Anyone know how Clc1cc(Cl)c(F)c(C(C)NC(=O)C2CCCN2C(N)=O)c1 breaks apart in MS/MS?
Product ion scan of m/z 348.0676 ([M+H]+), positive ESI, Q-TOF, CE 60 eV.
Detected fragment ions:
# BIG PEAKS (>30%)
70.065
# MID-SIZE PEAKS (5-30%)
99.023; 113.071; 119.029; 120.037; 135.000; 136.007; 143.061; 155.007; 156.014; 184.087; 190.983; 211.099; 223.098
Ion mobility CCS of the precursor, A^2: 178.1
